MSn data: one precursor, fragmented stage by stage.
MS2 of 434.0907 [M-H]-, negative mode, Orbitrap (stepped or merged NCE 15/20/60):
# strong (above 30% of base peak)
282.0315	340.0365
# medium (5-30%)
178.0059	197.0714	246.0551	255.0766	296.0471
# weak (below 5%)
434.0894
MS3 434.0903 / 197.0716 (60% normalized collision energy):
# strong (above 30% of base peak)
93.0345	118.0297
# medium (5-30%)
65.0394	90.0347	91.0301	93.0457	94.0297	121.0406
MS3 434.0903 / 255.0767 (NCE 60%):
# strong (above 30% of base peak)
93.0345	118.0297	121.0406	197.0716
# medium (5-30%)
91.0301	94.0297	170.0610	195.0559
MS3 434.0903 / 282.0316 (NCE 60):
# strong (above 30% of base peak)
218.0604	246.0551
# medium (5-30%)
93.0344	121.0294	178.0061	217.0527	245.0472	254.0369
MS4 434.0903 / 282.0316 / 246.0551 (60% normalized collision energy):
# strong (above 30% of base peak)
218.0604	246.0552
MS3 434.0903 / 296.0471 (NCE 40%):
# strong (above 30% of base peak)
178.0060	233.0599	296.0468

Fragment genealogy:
C23H17ClN3O4-, minus C11H8ClNO3 gives C12H9N2O-
C23H17ClN3O4-, minus C9H6ClNO gives C14H11N2O3-
{"formula": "C23H18ClN3O4", "class": "Organoheterocyclic compounds > Quinolines and derivatives > Hydroxyquinolines", "name": "Mcl1-IN-1", "smiles": "O=C(O)COc1ccccc1C(Nc1ccccn1)c1cc(Cl)c2cccnc2c1O"}
